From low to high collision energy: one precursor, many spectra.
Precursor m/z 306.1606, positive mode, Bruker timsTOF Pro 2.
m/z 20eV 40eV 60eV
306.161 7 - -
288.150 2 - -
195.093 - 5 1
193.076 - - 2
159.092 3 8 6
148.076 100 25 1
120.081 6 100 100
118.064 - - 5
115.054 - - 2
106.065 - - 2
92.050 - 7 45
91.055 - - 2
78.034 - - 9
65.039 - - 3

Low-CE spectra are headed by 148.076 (C9H10NO+); high-CE spectra are headed by 120.081 (C8H10N+).
1. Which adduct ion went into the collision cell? [M+H]+
2. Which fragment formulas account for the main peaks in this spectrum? 148.076 C9H10NO+, 120.081 C8H10N+, 92.050 C6H6N+
3. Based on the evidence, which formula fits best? C19H19N3O
4. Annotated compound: N-(2-methylquinolin-8-yl)-4-(pyridin-2-yl)butanamide
5. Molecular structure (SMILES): C(CC(=O)Nc1cccc2ccc(C)nc12)Cc1ccccn1
